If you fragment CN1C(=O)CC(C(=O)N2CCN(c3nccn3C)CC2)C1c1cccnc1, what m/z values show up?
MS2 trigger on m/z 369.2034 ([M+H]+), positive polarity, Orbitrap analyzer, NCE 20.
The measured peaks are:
mz[369.2029]=100  mz[249.1347]=15  mz[167.1293]=5  mz[121.0761]=2
